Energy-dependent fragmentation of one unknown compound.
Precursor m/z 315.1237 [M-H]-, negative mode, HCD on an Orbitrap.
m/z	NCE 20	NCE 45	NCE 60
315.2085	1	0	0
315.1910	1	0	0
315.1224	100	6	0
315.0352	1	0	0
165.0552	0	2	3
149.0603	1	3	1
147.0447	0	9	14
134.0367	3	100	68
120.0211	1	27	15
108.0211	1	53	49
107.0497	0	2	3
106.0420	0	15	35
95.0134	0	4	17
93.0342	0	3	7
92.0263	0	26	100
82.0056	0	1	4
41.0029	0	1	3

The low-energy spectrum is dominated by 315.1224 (C18H19O5-), the high-energy spectrum by 92.0263 (C6H4O-).
{"formula": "C18H20O5", "np_class": "Shikimates and Phenylpropanoids; Flavonoids", "smiles": "COc1cc(OC)c(CCC(=O)c2ccc(O)cc2)c(OC)c1", "name": "Loureirin B", "reported_from": "Garcinia dulcis"}
